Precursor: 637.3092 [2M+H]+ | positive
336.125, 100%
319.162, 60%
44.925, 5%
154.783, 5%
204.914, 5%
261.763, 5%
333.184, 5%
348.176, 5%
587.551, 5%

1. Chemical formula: C16H22N4OS
2. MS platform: Bruker timsTOF Pro 2
3. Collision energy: 40 eV
4. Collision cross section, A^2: 248.0
